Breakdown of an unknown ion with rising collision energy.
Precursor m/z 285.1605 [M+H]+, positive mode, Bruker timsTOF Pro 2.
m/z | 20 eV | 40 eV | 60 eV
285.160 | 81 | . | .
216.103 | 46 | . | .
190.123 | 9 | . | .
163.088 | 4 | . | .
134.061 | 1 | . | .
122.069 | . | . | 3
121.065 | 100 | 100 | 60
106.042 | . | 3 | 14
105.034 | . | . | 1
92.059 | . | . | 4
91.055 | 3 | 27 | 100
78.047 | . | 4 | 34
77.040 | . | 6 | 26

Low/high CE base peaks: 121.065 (C8H9O+) / 91.055 (C7H7+).
Candidate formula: C17H20N2O2
Resolved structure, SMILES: COc1cccc(CN2CCC(Oc3ccncc3)C2)c1
